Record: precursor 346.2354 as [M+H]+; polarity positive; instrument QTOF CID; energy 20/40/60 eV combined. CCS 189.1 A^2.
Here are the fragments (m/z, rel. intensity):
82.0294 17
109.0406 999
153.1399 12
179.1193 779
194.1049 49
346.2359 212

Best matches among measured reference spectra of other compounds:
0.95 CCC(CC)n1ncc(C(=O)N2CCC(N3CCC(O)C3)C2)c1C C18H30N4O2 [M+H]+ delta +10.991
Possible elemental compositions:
C17H27N7O (+1.2 ppm), C14H28FN7O2 (-2.1 ppm), C12H27F4N7 (+5.0 ppm), C21H31NO3 (-6.6 ppm), C17H32FN3OS (+9.0 ppm); 17 CHNOPSFCl formulas within 10 ppm
Chemical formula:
C17H27N7O
Top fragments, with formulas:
194.1049 C8H12N5O+; 179.1193 C10H15N2O+; 109.0406 C5H5N2O+
Write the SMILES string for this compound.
CCC(CC)n1ncc(C(=O)N2CCC(c3nnc(N)[nH]3)CC2)c1C
Which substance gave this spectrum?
5-{1-[5-methyl-1-(pentan-3-yl)-1H-pyrazole-4-carbonyl]piperidin-4-yl}-4H-1,2,4-triazol-3-amine
